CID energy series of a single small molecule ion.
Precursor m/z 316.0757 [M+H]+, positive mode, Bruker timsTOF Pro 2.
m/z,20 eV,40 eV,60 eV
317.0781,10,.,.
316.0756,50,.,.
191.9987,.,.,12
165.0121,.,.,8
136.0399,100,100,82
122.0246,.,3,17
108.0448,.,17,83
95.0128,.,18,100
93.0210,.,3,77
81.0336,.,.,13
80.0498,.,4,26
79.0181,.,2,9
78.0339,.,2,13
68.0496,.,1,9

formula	C15H13N3O3S
smiles	COc1ccc2nc(NC(=O)c3ccc(OC)nc3)sc2c1
